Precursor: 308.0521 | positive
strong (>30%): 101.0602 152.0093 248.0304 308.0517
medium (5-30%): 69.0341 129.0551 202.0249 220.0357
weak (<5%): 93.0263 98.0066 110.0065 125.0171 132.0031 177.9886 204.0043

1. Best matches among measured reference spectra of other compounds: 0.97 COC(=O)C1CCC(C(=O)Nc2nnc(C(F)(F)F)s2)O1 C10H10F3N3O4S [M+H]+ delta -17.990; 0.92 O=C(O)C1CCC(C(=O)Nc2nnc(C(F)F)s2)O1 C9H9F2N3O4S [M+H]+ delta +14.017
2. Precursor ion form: [M+H]+
3. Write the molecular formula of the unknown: C10H11F2N3O4S
4. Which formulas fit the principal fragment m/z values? 248.0304 C8H8F2N3O2S+, 132.0031 C3H3FN3S+, 129.0551 C6H9O3+, 101.0602 C5H9O2+, 69.0341 C4H5O+
5. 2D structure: COC(=O)C1CCC(C(=O)Nc2nnc(C(F)F)s2)O1
6. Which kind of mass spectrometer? Bruker timsTOF Pro 2
7. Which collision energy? 20/40/60 eV combined
8. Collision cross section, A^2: 160.1
